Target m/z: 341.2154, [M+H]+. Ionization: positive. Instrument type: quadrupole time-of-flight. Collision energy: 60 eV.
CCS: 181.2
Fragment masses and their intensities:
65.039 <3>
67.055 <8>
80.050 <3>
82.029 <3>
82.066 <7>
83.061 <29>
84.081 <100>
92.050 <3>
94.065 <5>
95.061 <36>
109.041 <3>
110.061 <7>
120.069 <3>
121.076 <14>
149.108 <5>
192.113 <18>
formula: C17H26F2N4O
smiles: FC1(F)CCC(CNC(=O)N2CCCC(n3cc(C)cn3)C2)CC1
